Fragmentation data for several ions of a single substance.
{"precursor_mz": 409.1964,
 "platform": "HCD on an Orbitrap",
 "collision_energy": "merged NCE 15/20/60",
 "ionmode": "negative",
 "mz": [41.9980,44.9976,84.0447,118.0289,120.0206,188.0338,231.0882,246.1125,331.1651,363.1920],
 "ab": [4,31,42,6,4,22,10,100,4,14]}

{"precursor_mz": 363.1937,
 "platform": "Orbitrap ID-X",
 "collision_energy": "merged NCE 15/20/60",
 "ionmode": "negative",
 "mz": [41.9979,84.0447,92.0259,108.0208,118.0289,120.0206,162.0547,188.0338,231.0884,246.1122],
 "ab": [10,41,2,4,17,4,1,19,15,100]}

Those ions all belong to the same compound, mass 364.1982 from 409.1964 as [M+HCOO]-; 364.2010 from 363.1937 as [M-H]-.
Elemental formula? C19H28N2O5
Interpreted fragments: from the [M+HCOO]- precursor, 246.1125 C14H16NO3-; 188.0338 C10H6NO3-; 118.0289 C7H4NO-; 84.0447 C4H6NO-; 44.9976 CHO2-
Proposed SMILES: COC(=O)CCCNC(=O)C(CC(C)C)NC(=O)c1ccc(OC)cc1
